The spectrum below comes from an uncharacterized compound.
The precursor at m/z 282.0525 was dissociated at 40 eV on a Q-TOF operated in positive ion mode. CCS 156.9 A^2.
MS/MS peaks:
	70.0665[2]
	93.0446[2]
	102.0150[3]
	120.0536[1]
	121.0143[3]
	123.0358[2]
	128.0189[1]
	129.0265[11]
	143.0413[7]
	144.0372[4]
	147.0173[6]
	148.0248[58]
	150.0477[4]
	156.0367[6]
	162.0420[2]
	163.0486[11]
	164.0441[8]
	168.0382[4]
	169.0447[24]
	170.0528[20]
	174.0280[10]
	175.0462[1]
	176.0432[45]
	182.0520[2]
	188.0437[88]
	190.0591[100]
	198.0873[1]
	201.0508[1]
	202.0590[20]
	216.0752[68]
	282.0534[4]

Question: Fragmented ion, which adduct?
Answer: [M+H]+
Question: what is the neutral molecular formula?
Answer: C9H10F3N3O2S
Question: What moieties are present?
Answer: aniline nitrogen, pyrimidine, trifluoromethyl
Question: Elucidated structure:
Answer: O=S1(=O)CCN(c2nccc(C(F)(F)F)n2)CC1
